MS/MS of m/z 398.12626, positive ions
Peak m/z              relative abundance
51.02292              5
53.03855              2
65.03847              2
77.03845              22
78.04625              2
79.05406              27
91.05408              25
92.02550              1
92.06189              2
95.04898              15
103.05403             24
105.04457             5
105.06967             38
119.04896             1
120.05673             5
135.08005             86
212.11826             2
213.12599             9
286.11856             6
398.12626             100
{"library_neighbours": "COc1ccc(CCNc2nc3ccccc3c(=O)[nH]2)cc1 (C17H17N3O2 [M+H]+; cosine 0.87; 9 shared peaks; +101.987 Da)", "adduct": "[M+H]+", "neutral_mass": "397.1193", "formula": "C21H20ClN3O3", "diagnostic_ions": "91.05408 = benzyl/tropylium; 77.03845 = phenyl", "smiles": "COc1ccc(CCN2CC3=C(C2=O)C(c2ccccc2Cl)NC(=O)N3)cc1", "instrument": "Orbitrap ID-X, MSn scans merged into one pseudo-MS2", "collision_energy": "NCE 20/30/40/60 merged"}
